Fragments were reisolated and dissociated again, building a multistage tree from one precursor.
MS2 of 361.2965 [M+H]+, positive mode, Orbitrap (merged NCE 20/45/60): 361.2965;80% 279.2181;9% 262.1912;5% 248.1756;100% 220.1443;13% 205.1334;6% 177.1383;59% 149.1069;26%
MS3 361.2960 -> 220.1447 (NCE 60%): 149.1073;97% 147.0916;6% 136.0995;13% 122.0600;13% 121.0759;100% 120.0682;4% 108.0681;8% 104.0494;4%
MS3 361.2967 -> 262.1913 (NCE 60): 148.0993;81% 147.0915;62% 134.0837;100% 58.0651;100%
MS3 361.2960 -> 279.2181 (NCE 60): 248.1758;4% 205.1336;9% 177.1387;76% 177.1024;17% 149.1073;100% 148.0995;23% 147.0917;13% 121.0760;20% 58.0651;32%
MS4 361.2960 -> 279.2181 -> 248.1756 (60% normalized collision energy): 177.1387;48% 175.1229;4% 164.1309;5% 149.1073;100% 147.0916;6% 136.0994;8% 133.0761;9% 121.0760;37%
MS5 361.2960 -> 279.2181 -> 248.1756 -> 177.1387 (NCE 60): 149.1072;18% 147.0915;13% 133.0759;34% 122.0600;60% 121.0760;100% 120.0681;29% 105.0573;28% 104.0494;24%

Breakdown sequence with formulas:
C21H37N4O+ -(C9H19N)-> C12H18N3O+
C21H37N4O+ -(C6H13N)-> C15H24N3O+
C21H37N4O+ -(C6H10)-> C15H27N4O+ -(CH5N)-> C14H22N3O+ -(C3H5NO)-> C11H17N2+
- What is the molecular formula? C21H36N4O
- Structure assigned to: N-{2-[cyclohexyl(methyl)amino]ethyl}-3-[2-(diethylamino)pyridin-4-yl]propanamide
- Annotation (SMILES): N(CCN(C)C1CCCCC1)C(=O)CCc1ccnc(N(CC)CC)c1
